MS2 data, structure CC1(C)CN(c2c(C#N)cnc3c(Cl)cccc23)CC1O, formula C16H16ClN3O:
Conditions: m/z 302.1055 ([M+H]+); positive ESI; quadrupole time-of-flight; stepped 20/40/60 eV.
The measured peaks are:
small (<5%): [163.0191]
medium (5-30%): [153.0455 154.0531 180.0566 181.0639 188.0143 189.0219 204.0326 218.0350 246.0431]
large (>30%): [216.0328 302.1063]
CCS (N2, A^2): 170.4
